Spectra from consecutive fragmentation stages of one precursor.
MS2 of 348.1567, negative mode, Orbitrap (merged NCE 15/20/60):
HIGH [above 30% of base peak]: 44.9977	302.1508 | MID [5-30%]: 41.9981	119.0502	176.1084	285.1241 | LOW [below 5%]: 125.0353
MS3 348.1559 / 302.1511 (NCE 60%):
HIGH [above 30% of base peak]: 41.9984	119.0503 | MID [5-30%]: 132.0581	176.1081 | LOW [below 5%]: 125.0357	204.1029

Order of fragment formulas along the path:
C17H22N3O5-, minus CH2O2 gives C16H20N3O3-
{"adduct": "[M+HCOO]-", "formula": "C16H21N3O3", "smiles": "NC(=O)NC1(C(=O)N2CCC(c3ccc(O)cc3)CC2)CC1"}
